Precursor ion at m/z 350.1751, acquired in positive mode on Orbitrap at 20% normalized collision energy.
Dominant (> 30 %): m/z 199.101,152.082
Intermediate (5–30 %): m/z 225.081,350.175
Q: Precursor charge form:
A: [M+H]+
Q: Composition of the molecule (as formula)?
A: C15H23N7OS
Q: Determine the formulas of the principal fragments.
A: 225.081 C9H13N4OS+; 199.101 C8H15N4S+; 152.082 C7H10N3O+
Q: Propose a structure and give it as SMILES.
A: CCc1nsc(N2CCN(C(=O)Nc3cn(C)nc3CC)CC2)n1
